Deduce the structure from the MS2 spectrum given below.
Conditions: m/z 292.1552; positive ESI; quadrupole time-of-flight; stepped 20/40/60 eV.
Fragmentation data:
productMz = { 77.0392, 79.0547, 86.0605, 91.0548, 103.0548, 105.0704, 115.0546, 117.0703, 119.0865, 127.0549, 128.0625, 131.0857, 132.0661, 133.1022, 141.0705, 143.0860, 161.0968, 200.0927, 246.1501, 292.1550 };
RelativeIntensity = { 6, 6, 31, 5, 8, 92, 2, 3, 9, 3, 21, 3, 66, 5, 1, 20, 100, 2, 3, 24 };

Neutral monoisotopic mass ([M+H]+): 292.1552 - 1.0073 = 291.1479 Da
Tolerance 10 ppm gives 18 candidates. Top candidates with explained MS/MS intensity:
C16H21NO4 +3.0 ppm, 100%
C14H18FN5O -5.5 ppm, 82%
C10H22N5O3P +6.5 ppm, 94%
C9H18FN7O3 +8.3 ppm, 94%
Fragment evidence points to C16H21NO4; deviation +3.0 ppm, 7 rings plus double bonds.
Fragment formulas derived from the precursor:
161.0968 C11H13O+, loss of C5H9NO3
143.0860 C11H11+, loss of C5H11NO4
132.0661 C5H10NO3+, loss of C11H12O
128.0625 C10H8+, loss of C6H14NO4
119.0865 C9H11+, loss of C7H11NO4
105.0704 C8H9+, loss of C8H13NO4
86.0605 C4H8NO+, loss of C12H14O3
Which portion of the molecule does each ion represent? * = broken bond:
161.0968 *C(=O)CCCc1ccc(C)cc1
132.0661 *N1CCOC(C(=O)O)C1
119.0865 *CCc1ccc(C)cc1
105.0704 *Cc1ccc(C)cc1
The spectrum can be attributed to 4-[4-(4-methylphenyl)butanoyl]morpholine-2-carboxylic acid, C16H21NO4, Cc1ccc(CCCC(=O)N2CCOC(C(=O)O)C2)cc1.
